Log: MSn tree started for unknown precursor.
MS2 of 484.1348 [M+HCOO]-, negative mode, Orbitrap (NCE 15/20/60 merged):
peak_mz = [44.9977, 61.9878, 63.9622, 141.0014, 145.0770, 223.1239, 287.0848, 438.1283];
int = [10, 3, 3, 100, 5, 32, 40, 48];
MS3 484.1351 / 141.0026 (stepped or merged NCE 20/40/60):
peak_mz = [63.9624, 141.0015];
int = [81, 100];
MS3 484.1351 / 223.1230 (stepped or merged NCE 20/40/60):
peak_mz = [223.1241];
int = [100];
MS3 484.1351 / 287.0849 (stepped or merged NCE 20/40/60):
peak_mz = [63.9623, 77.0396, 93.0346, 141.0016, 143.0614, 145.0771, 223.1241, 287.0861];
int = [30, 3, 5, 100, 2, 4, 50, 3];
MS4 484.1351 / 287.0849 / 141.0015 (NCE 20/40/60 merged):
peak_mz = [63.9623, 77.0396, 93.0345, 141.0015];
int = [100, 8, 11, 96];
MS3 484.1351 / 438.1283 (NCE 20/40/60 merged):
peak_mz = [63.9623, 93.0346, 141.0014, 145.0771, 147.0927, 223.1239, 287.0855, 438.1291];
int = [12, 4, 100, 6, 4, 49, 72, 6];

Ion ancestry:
C24H23FN3O5S-, minus C9H8FNO5S gives C15H15N2-
C24H23FN3O5S-, minus C9H8FNO3 gives C15H15N2O2S-, minus C9H10N2 gives C6H5O2S-
C24H23FN3O5S-, minus CH2O2 gives C23H21FN3O3S-
Assigned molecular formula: C23H22FN3O3S. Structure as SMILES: O=C(NCc1ccc(F)cc1)Nc1ccc2c(c1)N(S(=O)(=O)c1ccccc1)CCC2.
